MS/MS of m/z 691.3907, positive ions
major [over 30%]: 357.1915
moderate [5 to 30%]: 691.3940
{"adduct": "[2M+Na]+", "neutral_mass": "334.2005", "formula": "C17H26N4O3", "instrument": "Bruker timsTOF Pro 2", "collision_energy": "20 eV", "ccs": "271.8"}
